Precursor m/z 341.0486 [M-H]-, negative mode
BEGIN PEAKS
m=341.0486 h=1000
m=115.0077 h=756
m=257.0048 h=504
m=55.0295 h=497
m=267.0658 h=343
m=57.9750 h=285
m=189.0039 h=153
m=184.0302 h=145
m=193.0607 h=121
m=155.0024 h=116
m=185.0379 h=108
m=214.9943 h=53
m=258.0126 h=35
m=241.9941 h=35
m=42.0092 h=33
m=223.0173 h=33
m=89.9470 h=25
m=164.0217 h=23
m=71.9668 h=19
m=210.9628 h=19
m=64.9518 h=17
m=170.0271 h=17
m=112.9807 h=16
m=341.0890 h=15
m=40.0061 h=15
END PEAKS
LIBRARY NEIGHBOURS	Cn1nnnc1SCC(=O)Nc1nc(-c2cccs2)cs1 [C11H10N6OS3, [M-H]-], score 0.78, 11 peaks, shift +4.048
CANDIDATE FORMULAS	C10H15F5O5S (-0.5 ppm), C7H18F3N4O2PS2 (-0.6 ppm), C9H13F6N2O3P (-2.7 ppm), C11H14N6O3S2 (-2.9 ppm), C11H17ClF5O2P (-4.7 ppm); 63 CHNOPSFCl formulas within 5 ppm
FORMULA	C11H14N6O3S2
FRAGMENTS	257.0048 C9H9N2O3S2-; 241.9941 C9H8NO3S2-; 57.9750 CNS-
RDBE	8
GROUPS	ester, amide, thioether, thiazole
SMILES	CCOC(=O)c1sc(NC(=O)CSc2nnnn2C)nc1C
INSTRUMENT	Orbitrap ID-X
COLLISION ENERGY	NCE 20%
